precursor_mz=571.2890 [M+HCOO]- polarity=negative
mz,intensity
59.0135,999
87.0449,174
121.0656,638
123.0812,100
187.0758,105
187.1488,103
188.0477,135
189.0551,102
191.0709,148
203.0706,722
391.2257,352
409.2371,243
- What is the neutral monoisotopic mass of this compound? 526.2931
- Candidate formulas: C28H45ClFN2O2P (+3.2 ppm), C27H41ClF2N4O2 (+4.2 ppm), C31H42O7 (-4.3 ppm); 101 CHNOPSFCl formulas within 5 ppm
- Assigned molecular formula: C31H42O7
- Annotated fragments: 203.0706 C12H11O3-, 121.0656 C8H9O-, 59.0135 C2H3O2-
- what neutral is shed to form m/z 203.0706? C20H32O6
- Which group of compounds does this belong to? Lipids and lipid-like molecules > Steroids and steroid derivatives > Steroid esters
- Which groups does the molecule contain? carboxylic acid, ester, ketone, alcohol, steroid-type tetracycle, prenyl
- Best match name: Helvolinic acid
- Enter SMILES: CC(=O)OC1CC2(C)C(CCC3C4(C)C=CC(=O)C(C)C4C(O)C(=O)C32C)C1=C(CCC=C(C)C)C(=O)O
- Instrument: Orbitrap ID-X
- Energy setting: 60% (normalized)
